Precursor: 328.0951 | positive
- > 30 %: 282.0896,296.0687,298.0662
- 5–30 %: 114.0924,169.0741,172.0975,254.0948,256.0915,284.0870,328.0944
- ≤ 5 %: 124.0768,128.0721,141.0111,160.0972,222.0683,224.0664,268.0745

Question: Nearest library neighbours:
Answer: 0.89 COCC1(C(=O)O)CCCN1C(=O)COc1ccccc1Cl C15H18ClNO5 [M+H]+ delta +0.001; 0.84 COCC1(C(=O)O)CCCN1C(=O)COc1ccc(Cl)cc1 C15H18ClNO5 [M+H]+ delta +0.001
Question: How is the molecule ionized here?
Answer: [M+H]+
Question: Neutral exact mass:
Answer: 327.0874
Question: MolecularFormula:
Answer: C15H18ClNO5
Question: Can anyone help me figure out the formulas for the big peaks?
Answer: 296.0687 C14H15ClNO4+, 282.0896 C14H17ClNO3+, 254.0948 C13H17ClNO2+, 169.0741 C8H11NO3+, 114.0924 C6H12NO+
Question: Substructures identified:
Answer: carboxylic acid, amide, methoxy, benzene ring, pyrrolidine, aryl chloride
Question: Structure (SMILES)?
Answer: COCC1(C(=O)O)CCCN1C(=O)COc1cccc(Cl)c1
Question: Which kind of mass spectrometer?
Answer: Bruker timsTOF Pro 2
Question: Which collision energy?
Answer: 20 eV
Question: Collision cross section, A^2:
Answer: 170.7
